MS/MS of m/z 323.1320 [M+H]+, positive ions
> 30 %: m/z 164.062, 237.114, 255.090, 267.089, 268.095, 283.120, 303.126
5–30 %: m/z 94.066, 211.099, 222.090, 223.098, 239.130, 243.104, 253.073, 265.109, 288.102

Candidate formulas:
C15H16F2N4O2 (+1.8 ppm), C19H24Cl2 (-2.4 ppm), C13H15F5N4 (+9.4 ppm); 50 CHNOPSFCl formulas within 10 ppm
Which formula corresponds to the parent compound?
C15H16F2N4O2
Which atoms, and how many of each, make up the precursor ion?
C15H17F2N4O2+
Proposed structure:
CC(C)c1nc(C=Cc2cn(C)nc2C(F)F)ncc1C(=O)O
Assigned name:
2-{2-[3-(difluoromethyl)-1-methyl-1H-pyrazol-4-yl]ethenyl}-4-(propan-2-yl)pyrimidine-5-carboxylic acid
MS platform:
Bruker timsTOF Pro 2
CE:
40 eV
Collision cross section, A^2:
180.7
